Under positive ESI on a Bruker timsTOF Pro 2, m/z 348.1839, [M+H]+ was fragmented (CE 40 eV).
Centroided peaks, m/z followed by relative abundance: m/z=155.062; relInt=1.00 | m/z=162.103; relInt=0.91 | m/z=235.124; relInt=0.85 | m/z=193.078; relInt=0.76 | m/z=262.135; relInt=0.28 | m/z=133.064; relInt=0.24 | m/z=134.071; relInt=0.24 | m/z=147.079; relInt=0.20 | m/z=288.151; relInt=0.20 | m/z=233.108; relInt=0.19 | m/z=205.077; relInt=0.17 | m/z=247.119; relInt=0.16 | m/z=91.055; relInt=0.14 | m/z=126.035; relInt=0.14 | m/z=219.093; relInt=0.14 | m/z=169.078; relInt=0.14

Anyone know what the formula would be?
C17H22FN5O2
Assigned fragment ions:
235.124 C13H16FN2O+; 233.108 C13H14FN2O+; 205.077 C11H10FN2O+; 193.078 C10H10FN2O+; 162.103 C9H12N3+; 155.062 C7H8FN2O+; 134.071 C7H8N3+; 91.055 C7H7+
Equivalents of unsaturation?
9
What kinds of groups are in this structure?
alcohol; methoxy; pyridine; pyrrolidine; aryl fluoride
Structure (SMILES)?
COCc1n[nH]c(C2CN(c3cc(CO)c(F)cn3)CC2C2CC2)n1
